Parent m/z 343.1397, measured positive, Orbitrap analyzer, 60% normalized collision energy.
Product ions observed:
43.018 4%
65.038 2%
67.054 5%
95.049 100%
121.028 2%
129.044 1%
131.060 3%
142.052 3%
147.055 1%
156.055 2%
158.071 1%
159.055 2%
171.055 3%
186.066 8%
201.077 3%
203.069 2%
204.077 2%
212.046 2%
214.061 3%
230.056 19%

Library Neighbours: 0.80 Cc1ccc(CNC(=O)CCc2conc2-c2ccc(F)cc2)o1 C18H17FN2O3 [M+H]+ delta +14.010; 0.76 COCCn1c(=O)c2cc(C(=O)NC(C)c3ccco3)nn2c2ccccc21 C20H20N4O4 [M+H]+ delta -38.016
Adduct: [M+NH4]+
Neutral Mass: 325.1063
Formula: C17H15N3O4
Smiles: Cc1ccc(CC(=O)Nc2cccc(-n3ccc(C(=O)O)n3)c2)o1
